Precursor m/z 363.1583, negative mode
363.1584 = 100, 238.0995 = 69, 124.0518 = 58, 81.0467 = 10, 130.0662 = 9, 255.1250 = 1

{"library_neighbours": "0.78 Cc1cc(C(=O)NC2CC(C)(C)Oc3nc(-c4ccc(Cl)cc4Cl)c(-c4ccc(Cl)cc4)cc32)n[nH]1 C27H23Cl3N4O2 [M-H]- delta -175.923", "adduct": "[M-H]-", "neutral_mass": "364.1648", "formula": "C19H20N6O2", "groups": "amide, benzene ring, pyrazole", "smiles": "Cc1cc(C(=O)NCc2ccc3c(c2)CN(C(=O)c2cc(C)n[nH]2)C3)[nH]n1", "instrument": "Bruker timsTOF Pro 2", "collision_energy": "stepped 20/40/60 eV", "ccs": "198.2"}
